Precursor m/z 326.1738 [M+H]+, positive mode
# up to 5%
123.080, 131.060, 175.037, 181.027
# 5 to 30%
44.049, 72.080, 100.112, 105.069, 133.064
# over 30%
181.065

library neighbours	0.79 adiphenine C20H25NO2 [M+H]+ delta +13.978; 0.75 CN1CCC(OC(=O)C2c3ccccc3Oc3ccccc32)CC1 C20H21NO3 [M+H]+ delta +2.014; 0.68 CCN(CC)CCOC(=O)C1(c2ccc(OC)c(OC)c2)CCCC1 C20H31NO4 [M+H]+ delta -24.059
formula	C20H23NO3
groups	ester; tertiary amine; benzene ring
smiles	CCN(CC)CCOC(=O)C1c2ccccc2Oc2ccccc21
instrument	Orbitrap ID-X
collision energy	NCE 60
